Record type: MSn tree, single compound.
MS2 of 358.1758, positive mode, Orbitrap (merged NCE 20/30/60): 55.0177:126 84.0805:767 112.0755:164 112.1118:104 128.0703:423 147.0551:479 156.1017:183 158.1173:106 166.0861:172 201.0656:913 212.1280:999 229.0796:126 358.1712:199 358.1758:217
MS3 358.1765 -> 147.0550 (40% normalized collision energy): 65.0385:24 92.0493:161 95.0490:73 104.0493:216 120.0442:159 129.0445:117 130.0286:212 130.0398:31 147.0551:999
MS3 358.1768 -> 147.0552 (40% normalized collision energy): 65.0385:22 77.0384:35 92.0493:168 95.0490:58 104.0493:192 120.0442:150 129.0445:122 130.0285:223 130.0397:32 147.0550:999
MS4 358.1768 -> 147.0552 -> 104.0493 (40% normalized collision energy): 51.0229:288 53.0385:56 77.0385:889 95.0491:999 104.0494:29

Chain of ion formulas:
C19H24N3O4+ -(C11H17NO3)-> C8H7N2O+ -(CHNO)-> C7H6N+
Which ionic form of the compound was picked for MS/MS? [M+H]+. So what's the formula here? C19H23N3O4. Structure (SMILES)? CCOC(=O)C1CCCN(C(=O)CCn2cnc3ccccc3c2=O)C1.
